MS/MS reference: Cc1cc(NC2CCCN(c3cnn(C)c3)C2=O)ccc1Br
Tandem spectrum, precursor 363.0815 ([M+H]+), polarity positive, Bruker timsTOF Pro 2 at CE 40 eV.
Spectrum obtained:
150.1034; 100 | 238.0235; 48 | 144.0812; 22
184.9840; 14 | 108.0564; 8 | 345.0718; 7
221.9916; 5 | 159.1051; 4 | 158.0965; 3
195.9763; 3
CCS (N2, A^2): 183.3
